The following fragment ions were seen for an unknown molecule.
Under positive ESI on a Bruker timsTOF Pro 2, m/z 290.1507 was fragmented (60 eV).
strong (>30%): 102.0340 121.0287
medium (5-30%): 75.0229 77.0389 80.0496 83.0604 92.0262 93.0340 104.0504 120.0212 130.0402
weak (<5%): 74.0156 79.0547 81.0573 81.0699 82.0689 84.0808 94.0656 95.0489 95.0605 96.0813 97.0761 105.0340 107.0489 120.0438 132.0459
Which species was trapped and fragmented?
[M+H]+
Best-fit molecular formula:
C15H19N3O3
Deduced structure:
CC(C)CCc1noc(COc2ccccc2C(N)=O)n1
